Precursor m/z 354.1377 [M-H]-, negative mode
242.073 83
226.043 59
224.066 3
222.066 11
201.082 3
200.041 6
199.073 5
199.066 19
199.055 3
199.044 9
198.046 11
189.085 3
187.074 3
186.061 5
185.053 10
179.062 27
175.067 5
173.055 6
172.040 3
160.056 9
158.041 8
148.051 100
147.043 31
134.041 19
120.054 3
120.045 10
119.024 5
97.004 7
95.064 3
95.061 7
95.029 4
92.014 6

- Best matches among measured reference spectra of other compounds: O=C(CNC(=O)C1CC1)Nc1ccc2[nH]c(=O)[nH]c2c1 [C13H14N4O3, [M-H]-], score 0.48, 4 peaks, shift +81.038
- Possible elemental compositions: C18H18FN5O2 (+1.5 ppm), C13H25NO10 (-8.1 ppm), C15H28ClFNO3P (-8.3 ppm), C13H16F3N9 (-8.7 ppm), C18H23F2NO2S (+9.1 ppm); 58 CHNOPSFCl formulas within 10 ppm
- Elemental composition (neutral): C18H18FN5O2
- Assign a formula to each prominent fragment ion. 185.053 C11H6FN2-, 179.062 C12H7N2-, 160.056 C10H7FN-, 158.041 C10H5FN-, 148.051 C7H6N3O-
- Structure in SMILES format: c1cc(F)ccc1-n1nc(C)c(C(=O)NCc2nc(C3CC3)no2)c1C
- Instrument: Bruker timsTOF Pro 2
- Energy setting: 60 eV
- CCS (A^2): 195.0
